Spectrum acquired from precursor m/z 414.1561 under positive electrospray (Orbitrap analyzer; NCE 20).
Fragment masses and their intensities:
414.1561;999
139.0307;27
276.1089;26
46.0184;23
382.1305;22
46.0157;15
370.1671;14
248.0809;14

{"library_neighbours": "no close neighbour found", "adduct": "[M+H]+", "formula": "C23H19N5O3", "precursor_ion": "C23H20N5O3+", "groups": "amide, methoxy, carbamate, benzene ring, pyridine, pyrazole", "smiles": "COC(=O)Nc1ccc(NC(=O)c2cn(-c3ccccc3)nc2-c2cccnc2)cc1"}
